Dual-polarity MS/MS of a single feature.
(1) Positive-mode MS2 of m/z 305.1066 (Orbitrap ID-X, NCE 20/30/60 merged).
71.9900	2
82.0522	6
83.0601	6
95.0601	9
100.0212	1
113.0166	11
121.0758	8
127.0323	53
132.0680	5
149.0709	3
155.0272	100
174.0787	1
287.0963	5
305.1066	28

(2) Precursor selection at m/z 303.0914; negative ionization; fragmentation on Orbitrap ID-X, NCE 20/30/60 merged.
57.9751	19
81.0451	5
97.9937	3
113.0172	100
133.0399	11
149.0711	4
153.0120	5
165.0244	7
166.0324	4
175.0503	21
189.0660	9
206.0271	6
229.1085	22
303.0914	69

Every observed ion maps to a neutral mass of 304.0993 from 305.1066 as [M+H]+; 304.0987 from 303.0914 as [M-H]-.
1. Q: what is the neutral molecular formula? C14H16N4O2S
2. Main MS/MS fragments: from the [M-H]- precursor, 189.0660 C10H9N2O2-; 175.0503 C9H7N2O2-; 133.0399 C7H5N2O-; 113.0172 C4H5N2S-; 57.9751 CNS-
3. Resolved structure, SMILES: CC(=O)Nc1ccc(NC(=O)CSc2nccn2C)cc1
4. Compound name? N-[4-(acetylamino)phenyl]-2-[(1-methyl-1H-imidazol-2-yl)sulfanyl]acetamide
